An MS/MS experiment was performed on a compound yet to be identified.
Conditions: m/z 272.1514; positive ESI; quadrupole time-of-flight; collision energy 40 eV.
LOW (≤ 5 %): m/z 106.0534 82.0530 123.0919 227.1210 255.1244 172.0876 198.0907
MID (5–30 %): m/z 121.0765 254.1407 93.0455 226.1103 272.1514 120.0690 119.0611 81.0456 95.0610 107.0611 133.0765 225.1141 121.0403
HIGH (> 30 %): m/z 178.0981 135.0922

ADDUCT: [M+H]+
FORMULA: C14H17N5O
SMILES: Cc1cnc(C(=O)NCC2CCn3ccnc3C2)cn1
